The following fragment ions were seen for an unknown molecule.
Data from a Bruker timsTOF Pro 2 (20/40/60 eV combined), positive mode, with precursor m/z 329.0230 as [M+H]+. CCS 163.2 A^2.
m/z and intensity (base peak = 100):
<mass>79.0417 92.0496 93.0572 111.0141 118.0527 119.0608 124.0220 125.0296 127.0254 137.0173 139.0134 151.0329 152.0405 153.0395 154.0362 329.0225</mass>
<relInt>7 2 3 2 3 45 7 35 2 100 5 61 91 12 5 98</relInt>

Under [M+H]+, neutral M equals 329.0230 - 1.0073 = 328.0157 Da.
Mass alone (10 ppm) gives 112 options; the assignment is C13H10F2N2O2S2, error +1.7 ppm, RDBE 9.
Peak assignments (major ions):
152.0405 C7H8N2S+, loss of C6H3F2O2S
151.0329 C7H7N2S+, loss of C6H4F2O2S
137.0173 C6H5N2S+, loss of C7H6F2O2S
125.0296 C6H7NS+, loss of C7H4F2NO2S
124.0220 C6H6NS+, loss of C7H5F2NO2S
119.0608 C7H7N2+, loss of C6H4F2O2S2
118.0527 C7H6N2+, loss of C6H5F2O2S2
79.0417 C5H5N+, loss of C8H6F2NO2S2
Answer: 4-(2,5-difluorobenzenesulfonyl)-2H,3H,4H-pyrido[4,3-b][1,4]thiazine; C13H10F2N2O2S2; O=S(=O)(c1cc(F)ccc1F)N1CCSc2ccncc21
